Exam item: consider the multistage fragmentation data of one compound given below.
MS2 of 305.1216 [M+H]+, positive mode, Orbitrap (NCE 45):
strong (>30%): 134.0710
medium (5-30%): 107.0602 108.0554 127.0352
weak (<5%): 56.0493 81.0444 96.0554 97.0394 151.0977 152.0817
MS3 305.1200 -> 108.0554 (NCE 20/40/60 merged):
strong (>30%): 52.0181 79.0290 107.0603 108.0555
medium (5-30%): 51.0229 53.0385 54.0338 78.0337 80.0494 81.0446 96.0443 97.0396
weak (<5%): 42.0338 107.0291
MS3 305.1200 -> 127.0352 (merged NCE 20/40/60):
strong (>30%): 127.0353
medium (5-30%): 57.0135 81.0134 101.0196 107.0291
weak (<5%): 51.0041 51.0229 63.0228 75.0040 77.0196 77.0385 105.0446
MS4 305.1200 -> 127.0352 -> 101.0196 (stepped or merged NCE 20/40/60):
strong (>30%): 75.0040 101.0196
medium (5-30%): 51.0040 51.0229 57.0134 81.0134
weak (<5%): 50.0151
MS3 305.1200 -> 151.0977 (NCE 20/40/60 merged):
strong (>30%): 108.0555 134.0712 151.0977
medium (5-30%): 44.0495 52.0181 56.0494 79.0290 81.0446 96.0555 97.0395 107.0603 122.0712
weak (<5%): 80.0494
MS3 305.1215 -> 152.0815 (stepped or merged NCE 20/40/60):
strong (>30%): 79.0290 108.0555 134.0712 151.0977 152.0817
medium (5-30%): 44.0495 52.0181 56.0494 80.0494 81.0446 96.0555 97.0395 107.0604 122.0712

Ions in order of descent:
C15H15F2N4O+ -(C10H9F2NO)-> C5H6N3+
C15H15F2N4O+ -(C8H10N4O)-> C7H5F2+ -(C2H2)-> C5H3F2+
C15H15F2N4O+ -(C8H4F2O)-> C7H11N4+
{"formula": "C15H14F2N4O", "smiles": "O=C(Cc1ccc(F)cc1F)NC1CN(c2cnccn2)C1"}
